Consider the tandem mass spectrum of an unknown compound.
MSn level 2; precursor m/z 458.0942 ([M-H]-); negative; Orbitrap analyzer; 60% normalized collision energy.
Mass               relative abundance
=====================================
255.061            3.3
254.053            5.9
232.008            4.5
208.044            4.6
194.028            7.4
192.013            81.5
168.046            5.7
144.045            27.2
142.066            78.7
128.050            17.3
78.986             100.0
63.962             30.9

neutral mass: 459.1020
precursor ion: C22H21ClN3O4S-
fragments: 208.044 C10H10NO2S-; 194.028 C9H8NO2S-; 192.013 C9H6NO2S-; 168.046 C11H6NO-; 142.066 C10H8N-; 128.050 C9H6N-; 78.986 CH3O2S-; 63.962 O2S-
formula: C22H22ClN3O4S
rdbe: 13
groups: amide; benzene ring; indole; pyrrolidine; aryl chloride
smiles: O=C(CS(=O)(=O)c1cn(CC(=O)N2CCCC2)c2ccccc12)Nc1cccc(Cl)c1
